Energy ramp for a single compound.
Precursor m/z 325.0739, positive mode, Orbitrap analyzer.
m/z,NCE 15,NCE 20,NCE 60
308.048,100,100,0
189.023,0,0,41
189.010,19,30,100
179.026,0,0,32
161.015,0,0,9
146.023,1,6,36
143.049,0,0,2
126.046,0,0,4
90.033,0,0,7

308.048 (C18H11ClNO2+) is most intense at low collision energy but is overtaken by 189.010 (C11H6ClO+) at high collision energy.
Adduct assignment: [M+H]+. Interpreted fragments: 308.048 C18H11ClNO2+, 189.010 C11H6ClO+, 146.023 C8H4NO2+. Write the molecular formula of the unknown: C18H13ClN2O2. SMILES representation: NC(=O)c1ccccc1NC(=O)c1cccc2c(Cl)cccc12. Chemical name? N-[2-(aminocarbonyl)phenyl]-5-chloro-1-naphthamide.
